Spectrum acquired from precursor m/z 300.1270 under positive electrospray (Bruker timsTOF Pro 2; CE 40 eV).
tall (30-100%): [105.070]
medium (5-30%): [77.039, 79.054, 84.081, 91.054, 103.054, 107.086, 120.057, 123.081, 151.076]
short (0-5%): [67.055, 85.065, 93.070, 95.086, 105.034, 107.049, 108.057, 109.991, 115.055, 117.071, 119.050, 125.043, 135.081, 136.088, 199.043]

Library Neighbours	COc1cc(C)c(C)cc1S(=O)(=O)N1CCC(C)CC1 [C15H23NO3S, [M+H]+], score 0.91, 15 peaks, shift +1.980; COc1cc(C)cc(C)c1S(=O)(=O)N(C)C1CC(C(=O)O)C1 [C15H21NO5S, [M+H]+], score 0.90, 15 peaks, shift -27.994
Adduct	[M+H]+
Candidate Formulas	C12H15F2N5O2 (+1.1 ppm), C14H21NO4S (+2.0 ppm), C15H14FN5O (+5.0 ppm), C11H25NO4S2 (-9.3 ppm); 28 CHNOPSFCl formulas within 10 ppm
Formula	C14H21NO4S
Fragments	107.086 C8H11+; 105.070 C8H9+; 103.054 C8H7+; 91.054 C7H7+; 77.039 C6H5+
Diagnostic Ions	77.039 = phenyl
Smiles	COc1cc(C)c(C)cc1S(=O)(=O)NCC1CCCO1
